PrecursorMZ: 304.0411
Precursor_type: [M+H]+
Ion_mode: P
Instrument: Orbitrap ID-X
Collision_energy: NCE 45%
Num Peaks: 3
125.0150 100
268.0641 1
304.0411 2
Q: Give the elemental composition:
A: C15H11Cl2N3
Q: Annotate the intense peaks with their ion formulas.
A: 125.0150 C7H6Cl+
Q: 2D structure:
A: Clc1ccc(CNc2ncnc3ccc(Cl)cc23)cc1
